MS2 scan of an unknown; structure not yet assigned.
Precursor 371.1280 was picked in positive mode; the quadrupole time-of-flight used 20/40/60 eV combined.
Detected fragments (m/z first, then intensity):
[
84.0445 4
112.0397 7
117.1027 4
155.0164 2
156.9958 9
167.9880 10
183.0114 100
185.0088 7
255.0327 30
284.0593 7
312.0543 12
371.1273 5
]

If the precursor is [M+H]+, then M = 371.1280 - 1.0073 = 370.1207 Da.
There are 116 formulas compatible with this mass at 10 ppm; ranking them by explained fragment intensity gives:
C16H22N2O6S +2.3 ppm, 100%
C14H16F2N6O4 +1.7 ppm, 87%
C16H20ClFN4O3 -0.2 ppm, 70%
Fragment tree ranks C16H22N2O6S first (+2.3 ppm, RDBE 7).
Major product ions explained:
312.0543 C13H14NO6S+, loss of C3H9N
284.0593 C12H14NO5S+, loss of C4H9NO
255.0327 C11H11O5S+, loss of C5H12N2O
183.0114 C8H7O3S+, loss of C8H16N2O3
156.9958 C6H5O3S+, loss of C10H18N2O3
Observed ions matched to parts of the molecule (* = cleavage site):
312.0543 *C(=O)CNC(=O)CCS(=O)(=O)c1ccc2c(c1)OCCO2
284.0593 *CNC(=O)CCS(=O)(=O)c1ccc2c(c1)OCCO2
255.0327 *C(=O)CCS(=O)(=O)c1ccc2c(c1)OCCO2
All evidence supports C16H22N2O6S with the connectivity CC(C)NC(=O)CNC(=O)CCS(=O)(=O)c1ccc2c(c1)OCCO2.
